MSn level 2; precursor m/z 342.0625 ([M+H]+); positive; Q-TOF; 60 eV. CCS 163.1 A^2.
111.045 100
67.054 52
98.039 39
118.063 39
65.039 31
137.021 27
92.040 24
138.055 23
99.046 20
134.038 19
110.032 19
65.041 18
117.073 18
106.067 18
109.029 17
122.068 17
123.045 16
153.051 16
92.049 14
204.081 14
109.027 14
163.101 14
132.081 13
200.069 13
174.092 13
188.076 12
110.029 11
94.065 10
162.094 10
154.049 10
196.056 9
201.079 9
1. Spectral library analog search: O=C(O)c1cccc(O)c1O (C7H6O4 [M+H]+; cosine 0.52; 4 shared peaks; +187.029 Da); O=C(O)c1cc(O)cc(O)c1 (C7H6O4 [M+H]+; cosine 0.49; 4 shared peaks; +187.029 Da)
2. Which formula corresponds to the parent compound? C12H14F3NO5S
3. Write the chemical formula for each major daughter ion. 137.021 C5H4F3O+; 110.032 C4H5F3+; 99.046 C5H7O2+; 67.054 C5H7+; 65.039 C5H5+
4. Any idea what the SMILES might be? Cc1cc(S(=O)(=O)N2CC(C(=O)O)C(C(F)(F)F)C2)c(C)o1
5. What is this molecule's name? (3S,4S)-1-[(2,5-dimethylfuran-3-yl)sulfonyl]-4-(trifluoromethyl)pyrrolidine-3-carboxylic acid
